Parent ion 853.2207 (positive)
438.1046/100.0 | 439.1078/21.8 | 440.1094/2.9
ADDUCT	[2M+Na]+
FORMULA	C18H17F4N3O4
RDBE	10
INSTRUMENT	Bruker timsTOF Pro 2
COLLISION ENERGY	40 eV
CCS	263.5
